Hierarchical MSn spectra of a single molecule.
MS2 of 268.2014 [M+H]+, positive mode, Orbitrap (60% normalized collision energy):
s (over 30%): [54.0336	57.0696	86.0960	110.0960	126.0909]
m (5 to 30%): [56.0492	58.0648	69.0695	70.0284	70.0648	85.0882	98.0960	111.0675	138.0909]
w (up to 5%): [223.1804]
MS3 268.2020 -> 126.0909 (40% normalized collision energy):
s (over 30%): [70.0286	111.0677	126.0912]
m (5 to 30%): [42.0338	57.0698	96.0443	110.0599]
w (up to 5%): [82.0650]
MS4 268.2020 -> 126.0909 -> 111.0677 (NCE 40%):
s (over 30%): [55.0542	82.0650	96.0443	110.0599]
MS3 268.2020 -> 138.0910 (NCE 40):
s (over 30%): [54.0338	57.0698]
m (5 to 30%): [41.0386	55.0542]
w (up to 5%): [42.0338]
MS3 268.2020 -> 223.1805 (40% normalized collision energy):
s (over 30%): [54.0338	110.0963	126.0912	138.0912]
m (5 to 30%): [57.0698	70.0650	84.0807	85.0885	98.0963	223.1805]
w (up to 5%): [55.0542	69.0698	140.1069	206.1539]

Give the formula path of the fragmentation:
C14H26N3O2+ -(C7H14N2O)-> C7H12NO+ -(CH3)-> C6H9NO+
C14H26N3O2+ -(C6H14N2O)-> C8H12NO+
C14H26N3O2+ -(CH3NO)-> C13H23N2O+
Molecular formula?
C14H25N3O2
Give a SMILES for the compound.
CC(C)C(C)(NCc1nc(C(C)(C)C)co1)C(N)=O
